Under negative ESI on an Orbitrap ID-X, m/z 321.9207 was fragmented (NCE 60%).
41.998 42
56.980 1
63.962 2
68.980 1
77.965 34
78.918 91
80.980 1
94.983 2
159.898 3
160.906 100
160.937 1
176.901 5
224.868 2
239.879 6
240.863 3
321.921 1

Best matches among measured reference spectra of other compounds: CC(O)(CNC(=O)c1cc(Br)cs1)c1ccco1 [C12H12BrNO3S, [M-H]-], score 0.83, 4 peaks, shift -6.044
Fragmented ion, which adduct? [M-H]-
Calculate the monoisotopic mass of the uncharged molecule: 322.9285
Provide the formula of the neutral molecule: C9H10BrNO3S2
Seeing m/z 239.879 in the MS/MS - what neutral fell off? C5H6O
Which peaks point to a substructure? 78.918 = bromide; 41.998 = cyanate
Structure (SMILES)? CC1(C(=O)NS(=O)(=O)c2cc(Br)cs2)CC1
